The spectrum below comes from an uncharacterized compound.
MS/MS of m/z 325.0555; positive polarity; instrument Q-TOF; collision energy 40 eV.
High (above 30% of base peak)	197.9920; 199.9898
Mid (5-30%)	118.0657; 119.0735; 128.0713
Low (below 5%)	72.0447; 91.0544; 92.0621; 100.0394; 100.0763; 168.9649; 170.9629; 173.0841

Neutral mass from [M+H]+: 325.0555 - 1.0073 = 324.0482 Da.
Elemental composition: C14H17BrN2O2, +2.7 ppm, RDBE 7.
Main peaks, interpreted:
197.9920 C8H9BrN+, loss of C6H9NO2
128.0713 C6H10NO2+, loss of C8H8BrN
119.0735 C8H9N+, loss of C6H9BrNO2
118.0657 C8H8N+, loss of C6H10BrNO2
Substructures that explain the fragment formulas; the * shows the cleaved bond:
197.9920 *CN(*)c1ccc(Br)c(C)c1
128.0713 *C(=O)CC(*)C(=O)NCC
Annotation: O=C1CC(C(=O)NCC)CN1c1ccc(Br)c(C)c1, C14H17BrN2O2
